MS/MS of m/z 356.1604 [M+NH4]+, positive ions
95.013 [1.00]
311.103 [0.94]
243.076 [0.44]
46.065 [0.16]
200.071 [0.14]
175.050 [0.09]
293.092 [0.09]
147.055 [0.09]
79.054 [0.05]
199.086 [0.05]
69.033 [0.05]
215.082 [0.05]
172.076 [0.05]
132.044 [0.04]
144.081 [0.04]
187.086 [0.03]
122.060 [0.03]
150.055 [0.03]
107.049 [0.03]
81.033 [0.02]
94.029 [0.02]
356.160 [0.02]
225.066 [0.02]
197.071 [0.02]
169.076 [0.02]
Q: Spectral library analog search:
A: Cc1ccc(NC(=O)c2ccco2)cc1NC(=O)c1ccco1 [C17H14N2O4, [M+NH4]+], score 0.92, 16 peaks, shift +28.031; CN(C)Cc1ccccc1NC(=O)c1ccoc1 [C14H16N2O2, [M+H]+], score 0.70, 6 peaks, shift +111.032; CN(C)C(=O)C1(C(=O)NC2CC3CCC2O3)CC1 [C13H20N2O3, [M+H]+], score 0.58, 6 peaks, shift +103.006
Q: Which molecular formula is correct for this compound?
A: C19H18N2O4
Q: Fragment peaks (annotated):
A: 311.103 C17H15N2O4+; 243.076 C13H11N2O3+; 95.013 C5H3O2+
Q: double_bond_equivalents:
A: 12
Q: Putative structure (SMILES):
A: CN1C(=O)c2ccccc2Oc2ccc(C(=O)N3CCOCC3)cc21
Q: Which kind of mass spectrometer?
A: Orbitrap ID-X, MSn scans merged into one pseudo-MS2
Q: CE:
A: merged NCE 15/20/40/60
